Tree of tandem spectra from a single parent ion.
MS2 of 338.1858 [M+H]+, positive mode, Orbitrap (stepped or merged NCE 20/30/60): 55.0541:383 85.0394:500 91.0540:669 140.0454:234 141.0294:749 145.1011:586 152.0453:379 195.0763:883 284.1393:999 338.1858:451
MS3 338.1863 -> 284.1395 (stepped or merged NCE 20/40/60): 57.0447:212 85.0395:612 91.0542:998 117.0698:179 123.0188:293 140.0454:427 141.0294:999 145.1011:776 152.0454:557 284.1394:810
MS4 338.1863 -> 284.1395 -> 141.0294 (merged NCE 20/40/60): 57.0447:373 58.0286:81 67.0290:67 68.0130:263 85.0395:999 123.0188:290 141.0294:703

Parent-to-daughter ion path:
C20H24N3O2+ -(C4H6)-> C16H18N3O2+
Composition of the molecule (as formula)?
C20H23N3O2
Connectivity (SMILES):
O=C(c1cnc(OCC2CC2)cn1)N1CCCC1Cc1ccccc1
